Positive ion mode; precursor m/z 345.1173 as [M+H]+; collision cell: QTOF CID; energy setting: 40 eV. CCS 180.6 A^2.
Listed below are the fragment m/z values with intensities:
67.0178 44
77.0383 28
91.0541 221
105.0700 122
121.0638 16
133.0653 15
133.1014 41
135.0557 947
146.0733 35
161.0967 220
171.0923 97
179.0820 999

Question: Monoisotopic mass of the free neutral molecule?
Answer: 344.1096
Question: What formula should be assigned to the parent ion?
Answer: C14H16F3N4O3+
Question: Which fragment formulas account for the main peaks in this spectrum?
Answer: 179.0820 C9H11N2O2+; 135.0557 C7H7N2O+; 67.0178 C4H3O+
Question: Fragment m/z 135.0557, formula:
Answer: C7H7N2O+
Question: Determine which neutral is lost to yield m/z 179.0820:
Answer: C5H5F3N2O
Question: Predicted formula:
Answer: C14H15F3N4O3
Question: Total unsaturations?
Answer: 8
Question: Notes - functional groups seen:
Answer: amide; pyrazole; trifluoromethyl
Question: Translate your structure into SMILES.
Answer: CC1Cc2c(C(=O)NCc3cc(C(F)(F)F)no3)n[nH]c2C(C)O1
